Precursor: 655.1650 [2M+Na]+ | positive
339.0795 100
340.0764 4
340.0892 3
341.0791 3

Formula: C16H16N2O3S
Instrument: Bruker timsTOF Pro 2
Collision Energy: 40 eV
Ccs: 243.2
